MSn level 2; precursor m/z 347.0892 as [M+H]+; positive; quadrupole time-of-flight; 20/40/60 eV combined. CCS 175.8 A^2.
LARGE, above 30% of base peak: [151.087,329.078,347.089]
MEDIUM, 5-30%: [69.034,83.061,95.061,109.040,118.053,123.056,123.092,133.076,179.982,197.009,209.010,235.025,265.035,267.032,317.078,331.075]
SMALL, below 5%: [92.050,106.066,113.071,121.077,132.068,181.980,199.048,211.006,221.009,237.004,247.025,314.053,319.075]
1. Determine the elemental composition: C14H14ClF3N4O
2. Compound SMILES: Cn1nccc1C1OCCC1Nc1ncc(C(F)(F)F)cc1Cl
